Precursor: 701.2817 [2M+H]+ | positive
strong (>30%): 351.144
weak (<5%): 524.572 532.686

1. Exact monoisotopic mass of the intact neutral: 350.1354
2. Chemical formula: C17H17F3N4O
3. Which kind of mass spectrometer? Bruker timsTOF Pro 2
4. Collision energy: 20 eV
5. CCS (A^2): 250.7
